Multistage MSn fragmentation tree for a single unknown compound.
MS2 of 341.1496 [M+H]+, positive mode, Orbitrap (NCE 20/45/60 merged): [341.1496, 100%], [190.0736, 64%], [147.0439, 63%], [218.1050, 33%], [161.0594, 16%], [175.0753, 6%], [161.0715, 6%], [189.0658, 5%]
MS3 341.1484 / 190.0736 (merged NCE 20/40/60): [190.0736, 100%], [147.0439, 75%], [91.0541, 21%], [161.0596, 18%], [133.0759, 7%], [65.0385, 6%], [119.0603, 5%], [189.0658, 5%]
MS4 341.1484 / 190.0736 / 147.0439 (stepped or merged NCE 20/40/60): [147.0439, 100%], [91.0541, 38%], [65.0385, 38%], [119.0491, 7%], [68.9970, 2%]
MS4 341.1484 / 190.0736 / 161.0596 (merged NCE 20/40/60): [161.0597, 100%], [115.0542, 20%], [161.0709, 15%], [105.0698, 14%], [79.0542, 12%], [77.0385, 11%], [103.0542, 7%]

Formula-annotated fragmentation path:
C19H21N2O4+, minus C9H11O2 gives C10H10N2O2+, minus CH3N2 gives C9H7O2+
C19H21N2O4+, minus C9H11O2 gives C10H10N2O2+, minus HN2 gives C10H9O2+
What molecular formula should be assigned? C19H20N2O4. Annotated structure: c1cc(OCC)cc(O)c1-c1n[nH]c(C)c1Oc1cccc(OC)c1.
